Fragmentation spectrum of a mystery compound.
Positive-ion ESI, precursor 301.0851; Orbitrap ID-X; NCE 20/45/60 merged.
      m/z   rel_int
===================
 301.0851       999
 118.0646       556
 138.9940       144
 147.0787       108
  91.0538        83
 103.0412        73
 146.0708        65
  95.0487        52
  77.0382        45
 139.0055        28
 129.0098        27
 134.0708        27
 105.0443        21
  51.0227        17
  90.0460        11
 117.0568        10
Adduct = [M+H]+
Formula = C15H13ClN4O
Name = 3-CHLORO-N-[(1-METHYL-1H-1,2,3-BENZOTRIAZOL-5-YL)METHYL]BENZAMIDE
Smiles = Cn1nnc2cc(CNC(=O)c3cccc(Cl)c3)ccc21
